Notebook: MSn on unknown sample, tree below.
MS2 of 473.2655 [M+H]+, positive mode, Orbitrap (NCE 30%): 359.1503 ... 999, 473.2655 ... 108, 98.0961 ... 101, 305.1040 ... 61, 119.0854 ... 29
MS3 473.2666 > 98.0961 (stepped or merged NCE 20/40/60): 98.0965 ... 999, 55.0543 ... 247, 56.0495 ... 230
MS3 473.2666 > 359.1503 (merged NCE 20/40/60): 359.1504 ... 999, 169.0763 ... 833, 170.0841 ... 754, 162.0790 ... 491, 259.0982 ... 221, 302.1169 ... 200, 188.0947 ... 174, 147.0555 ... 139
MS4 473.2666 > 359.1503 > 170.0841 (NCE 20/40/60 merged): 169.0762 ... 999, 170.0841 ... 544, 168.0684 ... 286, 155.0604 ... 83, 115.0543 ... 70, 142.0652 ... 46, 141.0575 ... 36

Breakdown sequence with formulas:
C27H33N6O2+ -(C21H21N5O2)-> C6H12N+
C27H33N6O2+ -(C6H14N2)-> C21H19N4O2+ -(C10H9N2O2)-> C11H10N2+
FORMULA	C27H32N6O2
SMILES	COc1cc(C(=O)N2CC(N)CCC2C)cc2nc(-c3cc4cccnc4n3CC3CC3)n(C)c12
